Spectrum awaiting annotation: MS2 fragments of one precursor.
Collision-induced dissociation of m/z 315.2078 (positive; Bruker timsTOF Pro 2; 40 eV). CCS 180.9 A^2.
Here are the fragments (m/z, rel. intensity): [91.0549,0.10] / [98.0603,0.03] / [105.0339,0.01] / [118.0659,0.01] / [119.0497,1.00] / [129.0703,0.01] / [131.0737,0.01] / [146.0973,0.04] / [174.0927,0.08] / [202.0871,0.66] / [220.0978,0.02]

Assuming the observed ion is [M+H]+, M is 315.2078 - 1.0073 = 314.2005 Da.
Got 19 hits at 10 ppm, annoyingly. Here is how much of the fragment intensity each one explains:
C19H26N2O2 +3.5 ppm, 99%
C14H27ClN6 +6.2 ppm, 94%
C12H23FN8O +8.4 ppm, 94%
C19H26N2O2 (+3.5 ppm, RDBE 8) gives the best fit to the product ions.
Product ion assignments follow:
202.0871 C12H12NO2+, loss of C7H15N
174.0927 C11H12NO+, loss of C8H15NO
146.0973 C10H12N+, loss of C9H15NO2
119.0497 C8H7O+, loss of C11H20N2O
98.0603 C5H8NO+, loss of C14H19NO
91.0549 C7H7+, loss of C12H20N2O2; benzyl/tropylium
Pretty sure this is CCCC1(CNC(=O)c2cccc(CN3CCCC3=O)c2)CC1 - formula checks out as C19H26N2O2.
